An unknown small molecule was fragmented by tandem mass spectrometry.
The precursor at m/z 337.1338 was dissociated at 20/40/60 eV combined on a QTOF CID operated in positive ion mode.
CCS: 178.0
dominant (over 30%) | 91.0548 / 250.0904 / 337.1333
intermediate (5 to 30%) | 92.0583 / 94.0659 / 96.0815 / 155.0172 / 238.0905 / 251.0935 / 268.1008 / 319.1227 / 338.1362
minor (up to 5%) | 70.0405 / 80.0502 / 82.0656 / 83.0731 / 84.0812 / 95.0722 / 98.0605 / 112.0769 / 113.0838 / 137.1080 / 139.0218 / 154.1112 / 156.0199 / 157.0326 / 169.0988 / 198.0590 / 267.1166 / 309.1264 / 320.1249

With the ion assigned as [M+H]+, the free molecule has mass 337.1338 - 1.0073 = 336.1265.
Formula: C15H20N4O3S, +2.7 ppm, RDBE 8 (one of 65 candidates at 10 ppm).
Sub-formulas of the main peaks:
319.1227 C15H19N4O2S+, loss of water (H2O)
268.1008 C13H18NO3S+, loss of C2H3N3
250.0904 C13H16NO2S+, loss of C2H5N3O
238.0905 C12H16NO2S+, loss of C3H5N3O
155.0172 C7H7O2S+, loss of C8H14N4O
98.0605 C5H8NO+, loss of C10H13N3O2S
96.0815 C6H10N+, loss of C9H11N3O3S
94.0659 C6H8N+, loss of C9H13N3O3S
91.0548 C7H7+, loss of C8H14N4O3S
Interpreted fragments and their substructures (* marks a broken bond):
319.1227 *C1(Cn2ccnn2)CCCN(S(=O)(=O)c2cccc(C)c2)C1
268.1008 *CC1(O)CCCN(S(=O)(=O)c2cccc(C)c2)C1
250.0904 *CC1(*)CCCN(S(=O)(=O)c2cccc(C)c2)C1
238.0905 *C1(*)CCCN(S(=O)(=O)c2cccc(C)c2)C1
What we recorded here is 1-(3-methylbenzenesulfonyl)-3-[(1H-1,2,3-triazol-1-yl)methyl]piperidin-3-ol, with formula C15H20N4O3S and SMILES c1c(C)cccc1S(=O)(=O)N1CCCC(O)(Cn2ccnn2)C1.
No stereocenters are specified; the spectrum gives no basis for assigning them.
